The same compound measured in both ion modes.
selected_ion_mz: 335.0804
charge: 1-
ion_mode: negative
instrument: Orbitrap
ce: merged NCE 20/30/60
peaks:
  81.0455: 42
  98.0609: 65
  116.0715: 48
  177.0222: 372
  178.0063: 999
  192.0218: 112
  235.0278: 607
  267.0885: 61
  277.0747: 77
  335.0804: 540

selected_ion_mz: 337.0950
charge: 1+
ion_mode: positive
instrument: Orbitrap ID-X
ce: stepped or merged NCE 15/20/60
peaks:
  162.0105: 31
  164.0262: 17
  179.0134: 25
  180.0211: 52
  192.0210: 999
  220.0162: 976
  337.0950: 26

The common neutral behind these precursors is 336.0877 from 335.0804 as [M-H]-, 336.0877 from 337.0950 as [M+H]+.
State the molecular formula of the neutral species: C16H17ClN2O4
Peak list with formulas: from the [M+H]+ precursor, 220.0162 C11H7ClNO2+, 192.0210 C10H7ClNO+, 180.0211 C9H7ClNO+, 162.0105 C9H5ClN+
Predicted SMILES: O=C(O)CCCCNC(=O)COc1ccc(Cl)c2cccnc12
